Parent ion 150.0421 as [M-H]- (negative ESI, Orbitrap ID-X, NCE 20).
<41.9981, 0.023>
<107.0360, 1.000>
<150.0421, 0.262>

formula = C5H5N5O
fragments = 107.0360 C4H3N4-
class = Triazines / Triazinones
groups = imidazole
smiles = Nc1nc(=O)n2ccnc2[nH]1
